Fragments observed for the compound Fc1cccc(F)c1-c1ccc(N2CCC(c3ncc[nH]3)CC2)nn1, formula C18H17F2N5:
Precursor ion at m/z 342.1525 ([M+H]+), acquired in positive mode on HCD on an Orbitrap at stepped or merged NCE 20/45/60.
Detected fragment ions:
major	135.092 [C8H11N2+],342.152 [C18H18F2N5+]
moderate	69.045 [C3H5N2+],81.045 [C4H5N2+],82.065 [C5H8N+],107.060 [C6H7N2+],109.076 [C6H9N2+],119.060 [C7H7N2+],120.068,193.057 [C10H7F2N2+],208.068 [C10H8F2N3+],220.068 [C11H8F2N3+],274.115 [C15H14F2N3+]
minor	55.029,106.052,121.076 [C7H9N2+],123.092 [C7H11N2+],133.076 [C8H9N2+],150.103 [C8H12N3+],257.089 [C15H11F2N2+]
